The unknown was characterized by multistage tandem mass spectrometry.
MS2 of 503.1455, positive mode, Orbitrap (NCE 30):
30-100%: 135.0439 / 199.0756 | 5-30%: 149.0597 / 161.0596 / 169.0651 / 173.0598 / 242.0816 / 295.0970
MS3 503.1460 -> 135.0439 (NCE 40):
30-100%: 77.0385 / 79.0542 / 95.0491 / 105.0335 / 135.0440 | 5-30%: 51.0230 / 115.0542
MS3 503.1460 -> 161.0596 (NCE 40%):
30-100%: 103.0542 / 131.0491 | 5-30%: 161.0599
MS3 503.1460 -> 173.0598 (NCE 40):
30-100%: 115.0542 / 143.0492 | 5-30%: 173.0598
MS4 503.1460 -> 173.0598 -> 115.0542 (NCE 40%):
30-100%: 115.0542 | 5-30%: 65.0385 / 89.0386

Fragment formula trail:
C27H23N2O8+ -(C19H16N2O6)-> C8H7O2+
C27H23N2O8+ -(C17H14N2O6)-> C10H9O2+
C27H23N2O8+ -(C16H14N2O6)-> C11H9O2+ -(C2H2O2)-> C9H7+
1. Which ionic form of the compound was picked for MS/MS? [M+H-H2O]+
2. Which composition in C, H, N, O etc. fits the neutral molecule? C27H24N2O9
3. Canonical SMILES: O=C(Oc1ccc([N+](=O)[O-])cc1)N1CCC(C(O)(c2ccc3c(c2)OCO3)c2ccc3c(c2)OCO3)CC1
